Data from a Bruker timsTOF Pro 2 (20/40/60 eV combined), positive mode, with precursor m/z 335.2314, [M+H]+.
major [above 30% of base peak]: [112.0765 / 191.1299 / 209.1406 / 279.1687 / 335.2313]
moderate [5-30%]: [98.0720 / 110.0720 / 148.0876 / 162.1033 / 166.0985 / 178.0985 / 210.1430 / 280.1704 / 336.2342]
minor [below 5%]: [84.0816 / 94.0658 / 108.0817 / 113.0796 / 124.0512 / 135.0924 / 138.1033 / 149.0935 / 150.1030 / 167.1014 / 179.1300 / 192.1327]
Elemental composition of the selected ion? C15H27N8O+. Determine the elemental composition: C15H26N8O. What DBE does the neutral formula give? 7. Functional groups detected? alcohol; tertiary amine; piperidine. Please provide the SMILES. Cn1cnnc1CC1(O)CCCN(Cc2nnnn2C(C)(C)C)C1.
